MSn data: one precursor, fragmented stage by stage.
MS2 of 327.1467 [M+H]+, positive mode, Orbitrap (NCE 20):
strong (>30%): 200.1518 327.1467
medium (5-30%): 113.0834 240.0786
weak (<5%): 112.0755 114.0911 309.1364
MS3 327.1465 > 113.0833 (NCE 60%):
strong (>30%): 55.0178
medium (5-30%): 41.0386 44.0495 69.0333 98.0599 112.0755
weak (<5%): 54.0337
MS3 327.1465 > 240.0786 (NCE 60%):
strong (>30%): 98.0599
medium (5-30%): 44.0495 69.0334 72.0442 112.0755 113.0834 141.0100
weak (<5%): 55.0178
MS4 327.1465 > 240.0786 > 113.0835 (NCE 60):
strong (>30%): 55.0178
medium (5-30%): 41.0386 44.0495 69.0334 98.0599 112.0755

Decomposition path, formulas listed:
C16H24ClN2O3+ -(C10H13ClNO2)-> C6H11NO+
C16H24ClN2O3+ -(C4H9NO)-> C12H15ClNO2+ -(C6H4ClO)-> C6H11NO+
1. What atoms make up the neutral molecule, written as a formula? C16H23ClN2O3
2. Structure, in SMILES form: CC(C)(Oc1ccc(Cl)cc1)C(=O)NCCN1CCOCC1
